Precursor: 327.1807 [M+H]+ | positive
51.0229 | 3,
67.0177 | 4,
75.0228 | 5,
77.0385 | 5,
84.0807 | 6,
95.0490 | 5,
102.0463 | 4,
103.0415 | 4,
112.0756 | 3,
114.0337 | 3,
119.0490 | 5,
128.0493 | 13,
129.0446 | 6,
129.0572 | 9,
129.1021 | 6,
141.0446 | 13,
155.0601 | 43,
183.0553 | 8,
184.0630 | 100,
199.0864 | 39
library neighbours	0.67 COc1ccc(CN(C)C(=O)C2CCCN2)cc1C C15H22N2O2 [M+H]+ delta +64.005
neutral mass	326.1743
formula	C18H22N4O2
smiles	CCc1cc(NC(=O)N2CCCC(C(N)=O)C2)c2ccccc2n1
name	N1-(2-ethylquinolin-4-yl)piperidine-1,3-dicarboxamide
instrument	Orbitrap ID-X, MSn scans merged into one pseudo-MS2
collision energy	merged NCE 20/30/40/60
